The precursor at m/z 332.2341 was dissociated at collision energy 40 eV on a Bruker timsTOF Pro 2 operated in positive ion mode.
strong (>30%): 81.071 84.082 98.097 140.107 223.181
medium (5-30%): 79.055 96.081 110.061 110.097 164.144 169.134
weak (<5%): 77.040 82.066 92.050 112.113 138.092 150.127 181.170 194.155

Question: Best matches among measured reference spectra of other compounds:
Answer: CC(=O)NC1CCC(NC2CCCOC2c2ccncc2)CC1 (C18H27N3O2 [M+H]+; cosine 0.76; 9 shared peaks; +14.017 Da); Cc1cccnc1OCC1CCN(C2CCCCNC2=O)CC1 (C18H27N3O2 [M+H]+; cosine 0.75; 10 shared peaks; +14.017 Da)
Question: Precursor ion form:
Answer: [M+H]+
Question: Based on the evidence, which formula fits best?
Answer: C19H29N3O2
Question: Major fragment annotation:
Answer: 223.181 C13H23N2O+, 140.107 C8H14NO+, 98.097 C6H12N+, 84.082 C5H10N+, 81.071 C6H9+
Question: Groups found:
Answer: amide, tertiary amine, pyridine, piperidine
Question: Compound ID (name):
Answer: N-(4-{4-[(6-methylpyridin-2-yl)oxy]piperidin-1-yl}cyclohexyl)acetamide
Question: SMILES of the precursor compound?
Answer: CC(=O)NC1CCC(N2CCC(Oc3cccc(C)n3)CC2)CC1
